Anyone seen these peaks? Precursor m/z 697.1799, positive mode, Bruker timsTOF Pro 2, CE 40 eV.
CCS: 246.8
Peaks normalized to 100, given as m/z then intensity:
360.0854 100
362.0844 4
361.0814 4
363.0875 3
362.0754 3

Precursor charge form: [2M+Na]+. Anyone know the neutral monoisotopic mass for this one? 337.0959. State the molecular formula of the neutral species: C14H18F3NO3S. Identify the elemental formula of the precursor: C28H36F6N2NaO6S2+.
